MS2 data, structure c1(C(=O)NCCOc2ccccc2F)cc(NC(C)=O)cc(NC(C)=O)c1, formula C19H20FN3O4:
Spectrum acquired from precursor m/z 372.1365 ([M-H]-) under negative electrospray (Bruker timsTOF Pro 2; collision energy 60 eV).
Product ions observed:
230.094 2 C12H12N3O2-
218.093 9 C11H12N3O2-
216.078 14 C11H10N3O2-
202.061 3 C10H8N3O2-
190.073 2 C10H10N2O2-
188.082 9 C10H10N3O-
176.083 35 C9H10N3O-
175.051 2 C9H7N2O2-
174.067 22 C9H8N3O-
146.072 13 C8H8N3-
132.056 4
111.026 100 C6H4FO-
107.063 2
91.019 9 C6H3O-
Collision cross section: 191.8
